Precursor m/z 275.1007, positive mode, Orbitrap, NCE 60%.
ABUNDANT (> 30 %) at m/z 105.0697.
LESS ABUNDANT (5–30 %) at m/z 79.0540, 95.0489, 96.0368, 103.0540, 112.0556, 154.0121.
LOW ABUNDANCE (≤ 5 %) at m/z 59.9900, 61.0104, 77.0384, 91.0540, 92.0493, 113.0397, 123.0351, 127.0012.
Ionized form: [M+H]+. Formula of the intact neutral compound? C15H15FN2S. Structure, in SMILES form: CC(NC(=S)Nc1ccc(F)cc1)c1ccccc1.
